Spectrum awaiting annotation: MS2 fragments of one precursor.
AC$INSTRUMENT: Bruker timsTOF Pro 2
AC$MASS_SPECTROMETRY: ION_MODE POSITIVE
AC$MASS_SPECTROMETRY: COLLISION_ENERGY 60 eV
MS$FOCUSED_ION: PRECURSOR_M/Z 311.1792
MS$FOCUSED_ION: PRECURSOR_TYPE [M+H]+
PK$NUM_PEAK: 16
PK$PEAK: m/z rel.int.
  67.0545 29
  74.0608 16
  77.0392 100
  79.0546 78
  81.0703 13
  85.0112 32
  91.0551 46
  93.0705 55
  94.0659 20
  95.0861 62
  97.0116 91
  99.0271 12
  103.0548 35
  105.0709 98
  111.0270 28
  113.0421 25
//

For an [M+H]+ ion, the uncharged species has mass 311.1792 - 1.0073 = 310.1719 Da.
Only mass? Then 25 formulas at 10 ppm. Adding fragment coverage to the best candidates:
C14H20F2N6 +0.6 ppm, 72%
C24H22 -0.7 ppm, 70%
C16H26N2O2S +1.4 ppm, 100%
C18H24F2O2 -8.1 ppm, 95%
C16H23FN2O3 +8.6 ppm, 74%
Peak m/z 94.0659 is consistent with C6H8N+, a subformula of C16H26N2O2S but not of C18H24F2O2.
With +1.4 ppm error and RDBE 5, C16H26N2O2S fits the fragments better than the alternatives.
Here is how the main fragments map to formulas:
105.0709 C8H9+, loss of C8H18N2O2S
97.0116 C5H5S+, loss of C11H22N2O2
95.0861 C7H11+, loss of C9H16N2O2S
93.0705 C7H9+, loss of C9H18N2O2S
91.0551 C7H7+, loss of C9H20N2O2S
85.0112 C4H5S+, loss of C12H22N2O2
79.0546 C6H7+, loss of C10H20N2O2S
77.0392 C6H5+, loss of C10H22N2O2S
67.0545 C5H7+, loss of C11H20N2O2S
Here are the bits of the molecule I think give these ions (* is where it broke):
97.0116 *CC1(*)CCSC1
95.0861 *CC1CC=CCC1
93.0705 *CC1CC=CCC1
85.0112 *C1(*)CCSC1
Best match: O=C(NCC1CC=CCC1)NC1CCOC2(CCSC2)C1 [C16H26N2O2S]
